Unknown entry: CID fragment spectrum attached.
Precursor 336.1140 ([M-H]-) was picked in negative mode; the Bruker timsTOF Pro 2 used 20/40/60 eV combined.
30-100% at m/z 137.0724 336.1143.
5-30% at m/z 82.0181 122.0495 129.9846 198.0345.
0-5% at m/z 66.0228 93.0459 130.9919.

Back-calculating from [M-H]-, 336.1140 + 1.0073 yields a neutral mass of 337.1213 Da.
Candidates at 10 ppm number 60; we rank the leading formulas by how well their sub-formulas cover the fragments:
C14H19N5O3S +1.2 ppm, 100%
C11H17F2N5O5 +4.5 ppm, 100%
C20H20NO2P -5.6 ppm, 100%
Tie-break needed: C14H19N5O3S = C11H17F2N5O5 on fragment coverage. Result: C14H19N5O3S (+1.2 ppm, RDBE 8).
Here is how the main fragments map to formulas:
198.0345 C7H8N3O2S-, loss of C7H10N2O
137.0724 C7H9N2O-, loss of C7H9N3O2S
Observed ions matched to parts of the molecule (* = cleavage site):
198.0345 *C1CCN(S(=O)(=O)c2c[nH]cn2)C1
137.0724 *Oc1cccnc1N(C)C
Assigned: 3-{[1-(1H-imidazole-4-sulfonyl)pyrrolidin-3-yl]oxy}-N,N-dimethylpyridin-2-amine / C14H19N5O3S / CN(C)c1ncccc1OC1CCN(S(=O)(=O)c2c[nH]cn2)C1
